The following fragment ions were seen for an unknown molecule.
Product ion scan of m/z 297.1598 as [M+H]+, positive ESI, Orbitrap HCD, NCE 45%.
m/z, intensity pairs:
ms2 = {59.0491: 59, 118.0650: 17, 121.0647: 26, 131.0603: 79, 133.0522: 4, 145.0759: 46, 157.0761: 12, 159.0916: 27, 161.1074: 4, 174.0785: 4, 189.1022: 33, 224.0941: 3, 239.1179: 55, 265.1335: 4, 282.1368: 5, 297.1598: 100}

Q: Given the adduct [M+H]+, what is the neutral mass? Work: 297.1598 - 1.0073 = 296.1525 Da.
Exam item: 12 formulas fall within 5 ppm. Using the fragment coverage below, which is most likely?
C18H20N2O2 +0.2 ppm, 100%
C8H18F2N8O2 +1.5 ppm, 66%
C15H21FN2O3 -3.7 ppm, 80%
Result: C18H20N2O2 explains the most MS/MS signal at +0.2 ppm, RDBE 10.
With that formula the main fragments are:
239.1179 C15H15N2O+, loss of C3H6O
189.1022 C11H13N2O+, loss of C7H8O
159.0916 C10H11N2+, loss of C8H10O2
145.0759 C9H9N2+, loss of C9H12O2
131.0603 C8H7N2+, loss of C10H14O2
121.0647 C8H9O+, loss of C10H12N2O; methoxybenzyl
59.0491 C3H7O+, loss of C15H14N2O
Give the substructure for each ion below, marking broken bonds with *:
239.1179 *n1c(Cc2ccc(OC)cc2)nc2ccccc21
189.1022 *Cc1nc2ccccc2n1CCOC
159.0916 *CCn1c(C*)nc2ccccc21
121.0647 *Cc1ccc(OC)cc1
Note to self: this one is COCCn1c(Cc2ccc(OC)cc2)nc2ccccc21, C18H20N2O2.
